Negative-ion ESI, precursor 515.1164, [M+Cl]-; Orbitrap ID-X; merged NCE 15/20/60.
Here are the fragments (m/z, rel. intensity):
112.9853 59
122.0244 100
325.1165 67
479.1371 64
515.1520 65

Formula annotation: C24H24N4O5S. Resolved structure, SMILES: COc1cc(Oc2ccnc3cc(OC)c(OC)cc23)ccc1NC(=O)NC(C)c1nccs1.
